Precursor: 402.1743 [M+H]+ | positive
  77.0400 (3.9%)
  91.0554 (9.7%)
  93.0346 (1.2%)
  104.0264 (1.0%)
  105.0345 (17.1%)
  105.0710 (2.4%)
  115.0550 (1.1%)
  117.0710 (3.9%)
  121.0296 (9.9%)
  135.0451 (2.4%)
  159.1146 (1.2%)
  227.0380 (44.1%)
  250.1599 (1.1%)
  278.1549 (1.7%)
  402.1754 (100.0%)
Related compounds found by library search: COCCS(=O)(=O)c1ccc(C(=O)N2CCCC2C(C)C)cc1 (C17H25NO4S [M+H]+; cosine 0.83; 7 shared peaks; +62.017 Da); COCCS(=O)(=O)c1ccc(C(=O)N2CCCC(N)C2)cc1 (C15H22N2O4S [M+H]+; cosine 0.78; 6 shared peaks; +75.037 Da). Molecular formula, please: C22H27NO4S. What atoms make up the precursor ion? C22H28NO4S+. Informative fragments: 105.0345 = benzoyl; 77.0400 = phenyl. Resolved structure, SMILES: O(C)CCS(=O)(=O)c1ccc(C(=O)N2CCCC(C)(c3ccccc3)C2)cc1. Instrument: Bruker timsTOF Pro 2. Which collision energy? 20/40/60 eV combined. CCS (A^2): 199.3.
